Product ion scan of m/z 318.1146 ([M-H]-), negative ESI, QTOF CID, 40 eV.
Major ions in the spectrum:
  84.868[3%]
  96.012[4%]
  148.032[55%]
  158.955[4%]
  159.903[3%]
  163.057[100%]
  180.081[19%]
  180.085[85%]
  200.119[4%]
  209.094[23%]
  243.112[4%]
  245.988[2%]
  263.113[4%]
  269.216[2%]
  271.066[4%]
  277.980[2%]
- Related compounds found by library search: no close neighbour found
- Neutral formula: C17H18FNO4
- Output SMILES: Cc1cc(CNC(=O)C(C)Cc2cccc(F)c2)oc1C(=O)O
